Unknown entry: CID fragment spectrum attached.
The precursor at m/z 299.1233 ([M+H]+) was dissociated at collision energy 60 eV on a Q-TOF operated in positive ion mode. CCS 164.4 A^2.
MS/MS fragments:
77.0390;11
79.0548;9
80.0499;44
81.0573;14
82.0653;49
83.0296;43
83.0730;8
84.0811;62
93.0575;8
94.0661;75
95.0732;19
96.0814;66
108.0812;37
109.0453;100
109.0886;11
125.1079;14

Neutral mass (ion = [M+H]+): 299.1233 - 1.0073 = 298.1160 Da.
Formula: C14H19FN2O2S, +3.0 ppm, RDBE 6 (one of 36 candidates at 10 ppm).
Can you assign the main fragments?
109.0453 C7H6F+, loss of C7H14N2O2S; fluorobenzyl
96.0814 C6H10N+, loss of C8H10FNO2S
84.0811 C5H10N+, loss of C9H10FNO2S; tetrahydropyridinium (piperidine type)
82.0653 C5H8N+, loss of C9H12FNO2S
80.0499 C5H6N+, loss of C9H14FNO2S
Which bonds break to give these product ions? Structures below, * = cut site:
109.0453 *c1cc(C)ccc1F
96.0814 *CCC1CNCC1*
84.0811 *CC1CNCC1*
82.0653 *CC1CNCC1*
What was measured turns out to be C1CCN(S(=O)(=O)c2cc(C)ccc2F)C2CNCC12, i.e. C14H19FN2O2S.
